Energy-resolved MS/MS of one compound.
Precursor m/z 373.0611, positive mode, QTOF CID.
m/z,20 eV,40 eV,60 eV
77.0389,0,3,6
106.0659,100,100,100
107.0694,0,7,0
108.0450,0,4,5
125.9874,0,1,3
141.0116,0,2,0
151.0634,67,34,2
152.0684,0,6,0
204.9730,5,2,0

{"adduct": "[M+NH4]+", "fragments": "106.0659 C7H8N+", "formula": "C15H14ClNO5S", "name": "2-[4-(4-chloro-3-methoxybenzenesulfonamido)phenyl]acetic acid", "smiles": "COc1cc(S(=O)(=O)Nc2ccc(CC(=O)O)cc2)ccc1Cl"}
